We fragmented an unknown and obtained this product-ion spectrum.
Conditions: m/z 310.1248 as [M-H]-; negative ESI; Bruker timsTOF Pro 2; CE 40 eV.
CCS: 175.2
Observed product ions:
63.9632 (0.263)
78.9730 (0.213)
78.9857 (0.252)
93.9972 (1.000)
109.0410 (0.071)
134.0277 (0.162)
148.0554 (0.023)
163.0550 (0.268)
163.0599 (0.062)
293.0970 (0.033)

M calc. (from [M-H]-): 310.1248 + 1.0073 = 311.1321 Da
The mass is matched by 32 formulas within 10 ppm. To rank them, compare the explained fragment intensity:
C11H22FN3O4S +1.8 ppm, 100%
C14H21N3O3S +5.5 ppm, 100%
C8H22N7O2PS +8.8 ppm, 100%
C11H25N3O3S2 -5.3 ppm, 93%
C10H20F2N5O2P -0.6 ppm, 89%
Coverage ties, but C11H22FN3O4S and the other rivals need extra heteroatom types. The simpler C14H21N3O3S is right (+5.5 ppm; RDBE 6).
Assign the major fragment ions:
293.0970 C14H17N2O3S-, loss of ammonia (H3N)
134.0277 C4H8NO2S-, loss of C10H12N2O
109.0410 C5H5N2O-, loss of C9H15NO2S
93.9972 CH4NO2S-, loss of C13H16N2O
78.9857 CH3O2S-, loss of C13H17N3O
78.9730 HNO2S-, loss of C14H19N2O
63.9632 O2S-, loss of C14H20N3O
Solution: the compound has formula C14H21N3O3S and SMILES CS(=O)(=O)NC1CCN(C(=O)C(N)Cc2ccccc2)C1.
